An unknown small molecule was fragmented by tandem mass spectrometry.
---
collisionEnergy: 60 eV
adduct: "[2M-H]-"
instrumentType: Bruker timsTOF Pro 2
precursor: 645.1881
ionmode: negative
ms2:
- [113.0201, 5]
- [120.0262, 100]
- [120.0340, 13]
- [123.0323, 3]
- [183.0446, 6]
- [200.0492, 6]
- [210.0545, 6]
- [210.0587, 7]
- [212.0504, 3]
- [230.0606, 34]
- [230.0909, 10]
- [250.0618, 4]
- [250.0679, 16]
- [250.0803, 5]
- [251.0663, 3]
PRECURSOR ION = C32H29F4N2O8-
FORMULA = C16H15F2NO4
RDBE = 9
GROUPS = carboxylic acid, amide, benzene ring, furan, aryl fluoride
SMILES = Cc1occc1C(=O)N(CCC(=O)O)Cc1cccc(F)c1F
